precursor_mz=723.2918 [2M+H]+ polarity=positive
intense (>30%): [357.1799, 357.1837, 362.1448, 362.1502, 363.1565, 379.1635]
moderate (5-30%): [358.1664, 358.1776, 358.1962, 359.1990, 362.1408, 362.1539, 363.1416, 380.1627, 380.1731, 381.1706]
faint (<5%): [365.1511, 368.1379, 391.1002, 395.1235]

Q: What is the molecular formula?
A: C21H19N3O3
Q: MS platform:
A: Bruker timsTOF Pro 2
Q: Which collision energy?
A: 20 eV
